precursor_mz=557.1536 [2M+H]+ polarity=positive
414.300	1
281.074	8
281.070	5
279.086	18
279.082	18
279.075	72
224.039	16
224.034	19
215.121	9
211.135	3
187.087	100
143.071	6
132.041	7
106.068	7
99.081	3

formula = C13H14N2O3S
fragments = 224.039 C10H10NO3S+, 187.087 C11H11N2O+
smiles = C(=O)(NCC#C)c1ccc(N2CCCS2(=O)=O)cc1
instrument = Bruker timsTOF Pro 2
collision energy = 20/40/60 eV combined
ccs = 218.8
